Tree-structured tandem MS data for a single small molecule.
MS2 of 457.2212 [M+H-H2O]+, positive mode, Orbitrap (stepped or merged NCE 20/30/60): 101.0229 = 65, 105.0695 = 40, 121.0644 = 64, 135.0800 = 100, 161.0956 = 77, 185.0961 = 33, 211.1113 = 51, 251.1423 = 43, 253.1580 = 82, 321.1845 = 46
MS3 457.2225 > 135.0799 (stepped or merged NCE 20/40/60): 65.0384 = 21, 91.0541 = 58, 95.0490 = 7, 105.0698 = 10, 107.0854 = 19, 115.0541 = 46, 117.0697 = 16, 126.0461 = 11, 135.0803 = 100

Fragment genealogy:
C26H33O7+ -(C17H22O6)-> C9H11O+
Identify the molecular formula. C26H34O8. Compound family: Pregnane steroids. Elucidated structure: CC1CC2C(C(O)CC3(C)C2CCC3(O)C(=O)COC(=O)CCC(=O)O)C2(C)C=CC(=O)C=C12. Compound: Methylprednisolone hemisuccinate.
